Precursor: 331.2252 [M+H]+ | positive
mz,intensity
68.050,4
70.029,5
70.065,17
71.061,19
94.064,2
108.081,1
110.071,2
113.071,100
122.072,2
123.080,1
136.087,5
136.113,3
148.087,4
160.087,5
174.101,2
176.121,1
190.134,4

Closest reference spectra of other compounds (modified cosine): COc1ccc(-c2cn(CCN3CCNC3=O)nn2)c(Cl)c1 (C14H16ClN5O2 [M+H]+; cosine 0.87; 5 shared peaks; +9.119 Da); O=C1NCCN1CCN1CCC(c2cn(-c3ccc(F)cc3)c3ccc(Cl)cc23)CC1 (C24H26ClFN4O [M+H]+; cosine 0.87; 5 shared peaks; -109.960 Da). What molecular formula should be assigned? C17H26N6O. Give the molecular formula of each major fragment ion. 190.134 C11H16N3+; 160.087 C9H10N3+; 136.087 C7H10N3+; 113.071 C5H9N2O+; 71.061 C3H7N2+; 70.065 C4H8N+; 70.029 C3H4NO+; 68.050 C4H6N+. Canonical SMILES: O=C1NCCN1CCN1CC(c2nc(C3CC3)n[nH]2)C(C2CC2)C1. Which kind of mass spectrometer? Bruker timsTOF Pro 2. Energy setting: 60 eV. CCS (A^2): 183.2.
